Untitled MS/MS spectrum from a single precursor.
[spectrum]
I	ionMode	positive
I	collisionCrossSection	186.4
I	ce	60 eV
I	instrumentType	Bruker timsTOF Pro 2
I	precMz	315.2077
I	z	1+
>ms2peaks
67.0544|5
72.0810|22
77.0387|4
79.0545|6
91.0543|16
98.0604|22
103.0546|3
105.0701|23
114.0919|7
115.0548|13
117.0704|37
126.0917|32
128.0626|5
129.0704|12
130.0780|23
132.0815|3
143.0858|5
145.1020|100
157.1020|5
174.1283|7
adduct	[M+H]+
precursor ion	C19H27N2O2+
formula	C19H26N2O2
rdbe	8
groups	amide; benzene ring; pyrrolidine
smiles	O=C(Cc1ccc2c(c1)CCCC2)NCCC(=O)N1CCCC1
name	N-[3-oxo-3-(pyrrolidin-1-yl)propyl]-2-(5,6,7,8-tetrahydronaphthalen-2-yl)acetamide
